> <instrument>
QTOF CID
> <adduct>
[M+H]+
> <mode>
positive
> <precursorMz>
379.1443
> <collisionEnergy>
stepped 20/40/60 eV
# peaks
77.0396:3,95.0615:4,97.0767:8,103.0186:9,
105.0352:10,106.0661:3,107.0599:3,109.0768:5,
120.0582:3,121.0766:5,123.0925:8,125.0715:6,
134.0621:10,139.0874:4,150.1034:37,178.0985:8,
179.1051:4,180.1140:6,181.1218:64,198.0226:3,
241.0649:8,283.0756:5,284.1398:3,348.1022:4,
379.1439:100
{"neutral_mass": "378.1362", "precursor_ion": "C17H23N4O4S+", "formula": "C17H22N4O4S", "smiles": "CCn1cc(C2CN(S(=O)(=O)c3ccc(C(=O)NC)cc3)CCO2)cn1"}
